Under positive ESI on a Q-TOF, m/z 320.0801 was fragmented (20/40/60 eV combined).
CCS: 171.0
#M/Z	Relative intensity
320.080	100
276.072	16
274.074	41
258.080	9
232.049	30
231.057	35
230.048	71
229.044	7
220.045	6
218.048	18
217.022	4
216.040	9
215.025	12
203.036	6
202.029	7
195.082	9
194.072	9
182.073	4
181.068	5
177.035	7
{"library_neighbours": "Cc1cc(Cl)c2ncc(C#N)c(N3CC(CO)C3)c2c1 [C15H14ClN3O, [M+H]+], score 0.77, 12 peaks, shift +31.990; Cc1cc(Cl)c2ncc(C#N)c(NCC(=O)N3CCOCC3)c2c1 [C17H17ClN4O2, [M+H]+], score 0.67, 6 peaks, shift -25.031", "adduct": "[M+H]+", "neutral_mass": "319.0724", "formula": "C15H14ClN3O3", "smiles": "Cc1cc(Cl)c2ncc(C#N)c(NCC(C)(O)C(=O)O)c2c1"}
